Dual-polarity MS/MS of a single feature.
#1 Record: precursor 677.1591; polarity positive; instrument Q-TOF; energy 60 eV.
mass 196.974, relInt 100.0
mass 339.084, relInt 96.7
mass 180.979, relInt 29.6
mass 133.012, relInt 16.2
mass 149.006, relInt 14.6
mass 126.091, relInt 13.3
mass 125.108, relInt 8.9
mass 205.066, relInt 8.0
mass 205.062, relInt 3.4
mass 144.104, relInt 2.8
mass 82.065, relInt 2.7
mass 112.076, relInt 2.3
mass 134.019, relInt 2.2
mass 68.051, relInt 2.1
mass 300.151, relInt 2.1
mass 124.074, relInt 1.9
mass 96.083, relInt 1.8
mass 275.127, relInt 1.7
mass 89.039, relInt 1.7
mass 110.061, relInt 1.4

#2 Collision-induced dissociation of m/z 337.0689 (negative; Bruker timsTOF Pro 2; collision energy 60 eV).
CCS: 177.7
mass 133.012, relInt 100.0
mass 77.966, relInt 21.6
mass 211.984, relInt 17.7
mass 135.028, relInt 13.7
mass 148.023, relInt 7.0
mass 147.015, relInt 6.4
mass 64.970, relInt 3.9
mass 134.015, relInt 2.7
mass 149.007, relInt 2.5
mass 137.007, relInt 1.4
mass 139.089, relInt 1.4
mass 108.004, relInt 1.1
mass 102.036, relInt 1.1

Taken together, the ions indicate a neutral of 338.0759 from 677.1591 as [2M+H]+; 338.0762 from 337.0689 as [M-H]-.
FORMULA: C15H18N2O3S2
FRAGMENTS: from the [2M+H]+ precursor, 196.974 C8H5O2S2+, 133.012 C8H5S+, 126.091 C7H12NO+, 125.108 C7H13N2+
SMILES: C1(CNS(=O)(=O)c2csc3ccccc23)CCN(C)C(=O)C1
